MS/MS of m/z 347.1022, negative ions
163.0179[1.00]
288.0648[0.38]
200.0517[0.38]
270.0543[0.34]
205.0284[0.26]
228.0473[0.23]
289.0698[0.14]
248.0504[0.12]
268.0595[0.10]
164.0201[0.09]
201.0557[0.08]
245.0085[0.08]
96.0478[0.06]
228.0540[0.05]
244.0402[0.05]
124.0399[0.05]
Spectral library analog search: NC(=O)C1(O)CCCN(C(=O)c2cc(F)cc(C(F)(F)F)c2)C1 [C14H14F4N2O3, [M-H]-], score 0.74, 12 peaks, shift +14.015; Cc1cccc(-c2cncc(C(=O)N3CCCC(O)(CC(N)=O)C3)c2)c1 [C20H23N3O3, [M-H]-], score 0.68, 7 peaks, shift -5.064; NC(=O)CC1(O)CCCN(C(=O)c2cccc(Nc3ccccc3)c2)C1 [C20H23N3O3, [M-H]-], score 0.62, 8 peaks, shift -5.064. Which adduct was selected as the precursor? [M-H]-. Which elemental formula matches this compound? C15H16F4N2O3. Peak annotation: 288.0648 C13H10F4NO2-; 270.0543 C13H8F4NO-; 205.0284 C9H5F4O-; 200.0517 C12H7FNO-; 163.0179 C7H3F4-. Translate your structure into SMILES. NC(=O)CC1(O)CCCN(C(=O)c2cc(F)cc(C(F)(F)F)c2)C1. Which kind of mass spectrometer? Bruker timsTOF Pro 2. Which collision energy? 40 eV. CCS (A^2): 172.2.
